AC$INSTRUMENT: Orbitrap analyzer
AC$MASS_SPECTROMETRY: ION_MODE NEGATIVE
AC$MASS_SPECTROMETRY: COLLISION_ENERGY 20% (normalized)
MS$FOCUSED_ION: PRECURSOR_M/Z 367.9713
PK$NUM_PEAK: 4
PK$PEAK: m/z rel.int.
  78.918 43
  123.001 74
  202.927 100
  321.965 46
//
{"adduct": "[M+HCOO]-", "formula": "C12H10BrN3OS", "fragments": "321.965 C12H9BrN3OS-, 78.918 Br-", "smiles": "O=C(NN=Cc1ccc(Br)s1)Nc1ccccc1", "name": "5-bromo-2-thiophenecarbaldehyde N-phenylsemicarbazone"}
